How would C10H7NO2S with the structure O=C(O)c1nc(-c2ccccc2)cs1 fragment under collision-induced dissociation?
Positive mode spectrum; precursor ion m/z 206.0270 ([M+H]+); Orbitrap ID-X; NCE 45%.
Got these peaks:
above 30% of base peak: 160.0215 | 5-30%: 89.0385 / 116.0494 / 133.0106 / 151.0212 / 159.0137 / 206.0271 | below 5%: 102.0463
